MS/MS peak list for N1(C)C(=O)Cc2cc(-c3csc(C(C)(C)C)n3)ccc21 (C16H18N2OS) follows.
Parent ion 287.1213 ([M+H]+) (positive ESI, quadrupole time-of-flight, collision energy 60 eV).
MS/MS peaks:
271.091 (100, C15H15N2OS+), 257.075 (61, C14H13N2OS+), 203.045 (35), 176.054 (74), 171.069 (44), 160.076 (49), 148.035 (54), 147.027 (50)
